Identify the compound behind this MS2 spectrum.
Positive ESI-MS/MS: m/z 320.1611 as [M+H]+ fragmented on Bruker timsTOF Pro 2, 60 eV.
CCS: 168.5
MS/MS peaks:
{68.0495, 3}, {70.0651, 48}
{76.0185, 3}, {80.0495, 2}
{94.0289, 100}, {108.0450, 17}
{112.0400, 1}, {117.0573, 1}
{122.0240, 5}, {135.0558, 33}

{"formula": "C16H21N3O4", "groups": "amide; alcohol; pyridine; pyrrolidine", "smiles": "O=C(NC)c1cc(OC2CCN(C(=O)C3(O)CCC3)C2)ccn1"}
